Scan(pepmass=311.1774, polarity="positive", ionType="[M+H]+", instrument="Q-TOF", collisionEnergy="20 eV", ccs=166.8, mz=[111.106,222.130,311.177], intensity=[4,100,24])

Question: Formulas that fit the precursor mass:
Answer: C13H24F2N2O4 (-0.9 ppm), C16H23FN2O3 (+2.7 ppm), C16H23F5 (-6.0 ppm), C14H23ClN6 (+9.2 ppm), C14H31O3PS (-9.8 ppm); 26 CHNOPSFCl formulas within 10 ppm
Question: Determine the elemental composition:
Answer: C16H23FN2O3
Question: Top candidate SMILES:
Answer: CN(CC(=O)O)C1CCN(CCOc2ccccc2F)CC1
Question: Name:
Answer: 2-({1-[2-(2-fluorophenoxy)ethyl]piperidin-4-yl}(methyl)amino)acetic acid
